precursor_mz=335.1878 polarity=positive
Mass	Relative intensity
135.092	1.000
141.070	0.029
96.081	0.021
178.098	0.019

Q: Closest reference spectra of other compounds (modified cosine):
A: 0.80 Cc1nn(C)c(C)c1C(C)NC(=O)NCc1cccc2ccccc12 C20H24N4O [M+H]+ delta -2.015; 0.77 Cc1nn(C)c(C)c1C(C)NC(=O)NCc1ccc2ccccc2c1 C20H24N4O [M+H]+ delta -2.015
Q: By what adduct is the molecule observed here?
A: [M+H]+
Q: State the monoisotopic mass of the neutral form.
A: 334.1794
Q: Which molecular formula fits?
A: C20H22N4O
Q: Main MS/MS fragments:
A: 135.092 C8H11N2+
Q: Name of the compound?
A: 3-({5H,6H,7H,8H-imidazo[1,2-a]pyridin-2-yl}methyl)-1-[(naphthalen-2-yl)methyl]urea
Q: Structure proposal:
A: C1CCn2cc(CNC(=O)NCc3ccc4ccccc4c3)nc2C1
Q: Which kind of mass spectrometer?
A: Bruker timsTOF Pro 2
Q: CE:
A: 40 eV
Q: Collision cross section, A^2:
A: 181.7
